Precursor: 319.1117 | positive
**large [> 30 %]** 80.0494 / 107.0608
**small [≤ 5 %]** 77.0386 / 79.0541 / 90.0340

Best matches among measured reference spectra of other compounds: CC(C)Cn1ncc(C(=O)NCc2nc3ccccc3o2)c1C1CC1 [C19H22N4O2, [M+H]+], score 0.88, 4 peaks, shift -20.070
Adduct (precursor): [M+H]+
Formula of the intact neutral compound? C16H18N2O3S
Can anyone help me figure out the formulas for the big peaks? 107.0608 C6H7N2+
Structure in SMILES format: CC(=O)Nc1ccc(NS(=O)(=O)c2ccc(C)cc2C)cc1
MS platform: Bruker timsTOF Pro 2
Energy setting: 60 eV
CCS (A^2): 182.7
